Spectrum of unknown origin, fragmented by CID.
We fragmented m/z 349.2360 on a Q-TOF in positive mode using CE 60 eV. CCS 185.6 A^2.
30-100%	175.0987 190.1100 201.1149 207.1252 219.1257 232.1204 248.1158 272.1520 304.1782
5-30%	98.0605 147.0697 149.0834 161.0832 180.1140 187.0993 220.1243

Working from [M+H]+: M = 349.2360 - 1.0073 = 348.2287 Da.
There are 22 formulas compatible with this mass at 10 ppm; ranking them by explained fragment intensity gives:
C17H28N6O2 +3.9 ppm, 89%
C16H32N2O6 +7.7 ppm, 82%
C12H29ClN10 +6.3 ppm, 69%
Fragment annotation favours C17H28N6O2, with a +3.9 ppm error and RDBE of 7.
Fragments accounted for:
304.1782 C15H22N5O2+, loss of dimethylamine or ethylamine (C2H7N)
272.1520 C14H18N5O+, loss of C3H11NO
248.1158 C11H14N5O2+, loss of C6H15N
232.1204 C11H14N5O+, loss of C6H15NO
219.1257 C11H15N4O+, loss of C6H14N2O
207.1252 C10H15N4O+, loss of C7H14N2O
201.1149 C11H13N4+, loss of C6H16N2O2
190.1100 C9H12N5+, loss of C8H17NO2
175.0987 C9H11N4+, loss of C8H18N2O2
These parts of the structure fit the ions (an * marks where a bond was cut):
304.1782 *CC1CC(OC)CN1c1cc(N2CCNC(=O)CC2)ncn1
272.1520 *CC1CC(*)CN1c1cc(N2CCNC(=O)CC2)ncn1
201.1149 *c1cc(N2CC(*)CC2CN(C)C)ncn1
Record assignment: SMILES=COC1CC(CN(C)C)N(c2cc(N3CCNC(=O)CC3)ncn2)C1; formula=C17H28N6O2
